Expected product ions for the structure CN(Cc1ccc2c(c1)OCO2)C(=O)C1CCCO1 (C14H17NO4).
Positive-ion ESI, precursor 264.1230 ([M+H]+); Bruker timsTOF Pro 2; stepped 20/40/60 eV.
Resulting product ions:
77.039 (18), 79.054 (4), 105.034 (6), 135.045 (100)
Ion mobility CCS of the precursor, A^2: 157.6
